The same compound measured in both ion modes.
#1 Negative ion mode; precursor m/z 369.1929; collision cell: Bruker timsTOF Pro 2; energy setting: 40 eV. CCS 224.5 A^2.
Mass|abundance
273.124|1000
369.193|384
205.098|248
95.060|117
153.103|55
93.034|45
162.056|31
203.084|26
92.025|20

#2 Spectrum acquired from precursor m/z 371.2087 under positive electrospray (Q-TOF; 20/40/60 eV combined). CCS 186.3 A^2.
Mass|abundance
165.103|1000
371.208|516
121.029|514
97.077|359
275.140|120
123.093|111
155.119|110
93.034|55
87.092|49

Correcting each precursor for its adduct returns 370.2002 from 369.1929 as [M-H]-; 370.2014 from 371.2087 as [M+H]+.
{"formula": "C20H26N4O3", "fragments": "from the [M+H]+ precursor, 275.140 C15H19N2O3+; 165.103 C9H13N2O+; 123.093 C7H11N2+; 121.029 C7H5O2+; 97.077 C5H9N2+", "smiles": "Cc1cc(C)n(C(C)CC(=O)N2CCN(C(=O)c3ccc(O)cc3)CC2)n1", "name": "3-(3,5-dimethyl-1H-pyrazol-1-yl)-1-[4-(4-hydroxybenzoyl)piperazin-1-yl]butan-1-one"}
